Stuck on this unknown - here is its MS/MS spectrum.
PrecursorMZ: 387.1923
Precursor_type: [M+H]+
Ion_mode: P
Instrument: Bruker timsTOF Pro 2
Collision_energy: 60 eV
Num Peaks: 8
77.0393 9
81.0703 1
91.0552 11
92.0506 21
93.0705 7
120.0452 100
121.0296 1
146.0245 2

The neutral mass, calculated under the [M+H]+ assumption, is 387.1923 - 1.0073 = 386.1850 Da.
Formula: C21H26N2O5, +2.2 ppm, RDBE 10 (one of 85 candidates at 10 ppm).
Can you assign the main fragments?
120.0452 C7H6NO+, loss of C14H21NO4
93.0705 C7H9+, loss of C14H18N2O5
92.0506 C6H6N+, loss of C15H21NO5
91.0552 C7H7+, loss of C14H20N2O5
77.0393 C6H5+, loss of C15H22N2O5; phenyl
Fragments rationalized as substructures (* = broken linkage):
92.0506 *Nc1ccc(*)cc1
77.0393 *c1ccc(*)cc1
It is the C21H26N2O5 compound drawn as O=C(O)C1CCN(C(=O)c2ccc(NC(=O)C3CC34CCOCC4)cc2)CC1.
